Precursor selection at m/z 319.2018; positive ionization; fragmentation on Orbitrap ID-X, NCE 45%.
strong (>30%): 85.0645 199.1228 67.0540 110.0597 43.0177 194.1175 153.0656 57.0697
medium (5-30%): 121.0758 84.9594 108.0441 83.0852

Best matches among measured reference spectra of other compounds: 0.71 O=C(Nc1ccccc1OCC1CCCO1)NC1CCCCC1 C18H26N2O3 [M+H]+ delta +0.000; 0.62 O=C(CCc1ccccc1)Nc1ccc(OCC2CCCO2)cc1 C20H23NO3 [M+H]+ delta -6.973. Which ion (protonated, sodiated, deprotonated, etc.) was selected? [M+H]+. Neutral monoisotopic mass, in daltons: 318.1943. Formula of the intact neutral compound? C18H26N2O3. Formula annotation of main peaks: 199.1228 C13H15N2+; 194.1175 C11H16NO2+; 153.0656 C7H9N2O2+; 110.0597 C6H8NO+; 85.0645 C5H9O+; 67.0540 C5H7+; 57.0697 C4H9+; 43.0177 C2H3O+. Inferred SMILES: c1cc(OCC2CCCO2)ccc1NC(=O)NC1CCCCC1.
